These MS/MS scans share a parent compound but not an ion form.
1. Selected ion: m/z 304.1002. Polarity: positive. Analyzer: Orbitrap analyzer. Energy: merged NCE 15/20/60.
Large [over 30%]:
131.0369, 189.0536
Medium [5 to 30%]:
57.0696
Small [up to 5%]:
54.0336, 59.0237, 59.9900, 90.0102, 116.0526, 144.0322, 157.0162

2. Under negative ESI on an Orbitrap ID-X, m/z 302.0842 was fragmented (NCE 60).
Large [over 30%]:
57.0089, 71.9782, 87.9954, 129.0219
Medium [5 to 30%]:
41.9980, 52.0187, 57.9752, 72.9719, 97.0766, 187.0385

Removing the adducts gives 303.0929 from 304.1002 as [M+H]+, 303.0915 from 302.0842 as [M-H]-.
formula	C11H18ClN5OS
fragments	from the [M+H]+ precursor, 189.0536 C6H10ClN4O+; 157.0162 C6H6ClN2O+; 131.0369 C5H8ClN2+; 116.0526 C5H10NS+; 57.0696 C4H9+
smiles	c1(C)nn(C)c(C(=O)NNC(=S)NCCCC)c1Cl
